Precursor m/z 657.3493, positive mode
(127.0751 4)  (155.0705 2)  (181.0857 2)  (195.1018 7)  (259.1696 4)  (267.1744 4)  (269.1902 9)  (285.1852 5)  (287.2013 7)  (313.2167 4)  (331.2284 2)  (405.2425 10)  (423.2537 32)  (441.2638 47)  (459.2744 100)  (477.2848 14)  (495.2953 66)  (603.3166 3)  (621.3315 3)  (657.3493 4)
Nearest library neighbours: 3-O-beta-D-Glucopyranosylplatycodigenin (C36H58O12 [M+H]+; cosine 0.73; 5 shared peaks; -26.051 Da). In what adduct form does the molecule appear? [M+H]+. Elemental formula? C33H52O13. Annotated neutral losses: C6H10O5 (an anhydrohexose) to 495.2953, C6H12O6 (a hexose) to 477.2848. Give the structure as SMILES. CC(O)(C(=O)C1CC1(CO)COC1OC(CO)C(O)C(O)C1O)C1C(O)CC2C3CC=C4CC(O)CC(O)C4(C)C3C(O)CC21C. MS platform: Orbitrap ID-X. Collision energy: NCE 15%.
